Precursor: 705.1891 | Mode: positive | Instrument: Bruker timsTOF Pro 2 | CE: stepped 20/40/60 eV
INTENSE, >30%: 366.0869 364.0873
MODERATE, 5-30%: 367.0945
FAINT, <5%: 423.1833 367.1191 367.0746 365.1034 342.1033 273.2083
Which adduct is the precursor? [2M+Na]+. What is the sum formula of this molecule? C16H24BrNO2. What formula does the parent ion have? C32H48Br2N2NaO4+. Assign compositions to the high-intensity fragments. 364.0873 C16H24BrNNaO2+.
